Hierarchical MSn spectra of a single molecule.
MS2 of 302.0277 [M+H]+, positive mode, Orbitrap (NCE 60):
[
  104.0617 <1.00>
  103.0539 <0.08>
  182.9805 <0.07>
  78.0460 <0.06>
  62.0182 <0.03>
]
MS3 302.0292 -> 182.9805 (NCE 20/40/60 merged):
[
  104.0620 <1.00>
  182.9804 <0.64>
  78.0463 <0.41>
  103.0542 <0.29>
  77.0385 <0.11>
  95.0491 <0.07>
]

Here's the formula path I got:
C14H13BrN3+ -(C6H5N3)-> C8H8Br+
Q: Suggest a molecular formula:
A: C14H12BrN3
Q: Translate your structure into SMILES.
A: N#Cc1cccnc1NCCc1ccc(Br)cc1
